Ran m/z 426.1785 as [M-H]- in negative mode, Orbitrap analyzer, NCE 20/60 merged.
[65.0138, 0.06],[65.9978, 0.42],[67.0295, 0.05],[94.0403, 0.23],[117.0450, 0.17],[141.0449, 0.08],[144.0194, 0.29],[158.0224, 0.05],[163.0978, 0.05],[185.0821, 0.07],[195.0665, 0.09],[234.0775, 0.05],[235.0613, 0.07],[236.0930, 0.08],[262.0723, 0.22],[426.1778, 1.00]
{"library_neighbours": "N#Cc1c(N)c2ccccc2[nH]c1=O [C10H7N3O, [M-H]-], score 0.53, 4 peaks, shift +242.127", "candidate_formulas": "C19H33ClF2NO3P (+0.7 ppm), C13H29N7O7S (+2.0 ppm), C22H21N9O (-2.6 ppm), C10H28ClF2N9O5 (-2.9 ppm), C15H34N5O3PS2 (+4.0 ppm); 63 CHNOPSFCl formulas within 5 ppm", "formula": "C22H21N9O", "rdbe": "17", "groups": "amide; aniline nitrogen; benzene ring; piperazine; imidazole; pyrimidine", "smiles": "O=C(c1cn(-c2cc(Nc3ccccc3)ncn2)cn1)N1CCN(c2ncccn2)CC1", "name": "N-PHENYL-6-{4-[4-(PYRIMIDIN-2-YL)PIPERAZINE-1-CARBONYL]-1H-IMIDAZOL-1-YL}PYRIMIDIN-4-AMINE"}
